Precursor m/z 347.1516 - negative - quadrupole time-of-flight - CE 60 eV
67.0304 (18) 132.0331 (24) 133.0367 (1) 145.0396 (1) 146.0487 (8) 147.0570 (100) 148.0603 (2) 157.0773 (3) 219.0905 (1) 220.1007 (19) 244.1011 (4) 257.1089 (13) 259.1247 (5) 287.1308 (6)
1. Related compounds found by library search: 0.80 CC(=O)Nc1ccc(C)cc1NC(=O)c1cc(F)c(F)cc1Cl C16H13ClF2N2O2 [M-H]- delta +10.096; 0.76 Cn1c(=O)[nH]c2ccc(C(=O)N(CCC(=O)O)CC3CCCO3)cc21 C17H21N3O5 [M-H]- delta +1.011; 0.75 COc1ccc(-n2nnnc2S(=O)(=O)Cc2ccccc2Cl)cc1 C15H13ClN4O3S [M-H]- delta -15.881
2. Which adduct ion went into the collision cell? [M-H]-
3. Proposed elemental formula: C20H20N4O2
4. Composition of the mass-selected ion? C20H19N4O2-
5. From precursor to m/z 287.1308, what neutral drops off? C2H4O2
6. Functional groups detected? amide; benzene ring; pyrazole
7. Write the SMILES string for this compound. CC(=O)Nc1ccc(C)cc1NC(=O)c1ccc(Cn2cccn2)cc1
